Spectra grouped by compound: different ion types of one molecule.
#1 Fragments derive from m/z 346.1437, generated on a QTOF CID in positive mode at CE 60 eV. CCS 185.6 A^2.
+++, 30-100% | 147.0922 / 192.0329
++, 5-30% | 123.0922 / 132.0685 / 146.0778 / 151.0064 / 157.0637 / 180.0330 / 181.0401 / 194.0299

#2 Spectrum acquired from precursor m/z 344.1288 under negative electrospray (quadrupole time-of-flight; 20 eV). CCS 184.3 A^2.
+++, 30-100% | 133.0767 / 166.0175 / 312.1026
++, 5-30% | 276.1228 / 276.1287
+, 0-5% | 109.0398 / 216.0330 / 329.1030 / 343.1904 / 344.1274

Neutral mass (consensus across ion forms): 345.1364 from 346.1437 as [M+H]+, 345.1361 from 344.1288 as [M-H]-
FORMULA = C17H20ClN5O
FRAGMENTS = from the [M-H]- precursor, 329.1030 C16H16ClN5O-, 312.1026 C16H15ClN5-, 276.1228 C16H14N5-, 166.0175 C7H5ClN3-, 133.0767 C8H9N2-
SMILES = COC1CC(c2nc(C)c(C)[nH]2)N(c2ncc(Cl)c(C)c2C#N)C1
